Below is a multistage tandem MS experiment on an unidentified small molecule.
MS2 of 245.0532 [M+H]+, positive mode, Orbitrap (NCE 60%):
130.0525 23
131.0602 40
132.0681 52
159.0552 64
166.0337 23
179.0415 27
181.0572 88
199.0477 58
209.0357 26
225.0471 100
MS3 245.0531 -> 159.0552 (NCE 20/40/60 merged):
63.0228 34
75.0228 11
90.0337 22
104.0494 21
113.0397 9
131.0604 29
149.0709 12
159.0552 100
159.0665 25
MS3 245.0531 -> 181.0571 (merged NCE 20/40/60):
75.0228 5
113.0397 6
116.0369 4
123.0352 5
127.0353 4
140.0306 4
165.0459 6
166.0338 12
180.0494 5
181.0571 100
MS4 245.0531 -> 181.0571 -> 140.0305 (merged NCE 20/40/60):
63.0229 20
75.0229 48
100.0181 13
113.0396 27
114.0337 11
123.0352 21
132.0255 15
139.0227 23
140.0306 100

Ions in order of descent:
C10H8F3N2O2+ -(CHF3O)-> C9H7N2O+
C10H8F3N2O2+ -(CHFO2)-> C9H7F2N2+ -(C2H3N)-> C7H4F2N+
Formula: C10H7F3N2O2
Smiles: Cn1c(C(F)(F)F)nc2cc(C(=O)O)ccc21
